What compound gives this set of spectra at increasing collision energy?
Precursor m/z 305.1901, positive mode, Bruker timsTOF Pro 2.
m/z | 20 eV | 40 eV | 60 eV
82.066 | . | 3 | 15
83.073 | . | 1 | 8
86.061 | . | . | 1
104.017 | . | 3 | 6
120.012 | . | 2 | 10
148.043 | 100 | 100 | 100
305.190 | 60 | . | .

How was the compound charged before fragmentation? [M+H]+. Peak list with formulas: 148.043 C5H10NO2S+, 82.066 C5H8N+. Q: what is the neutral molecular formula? C14H28N2O3S. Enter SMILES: CC(C)CN(CC(C)C)C(=O)CN1CCS(=O)(=O)CC1.
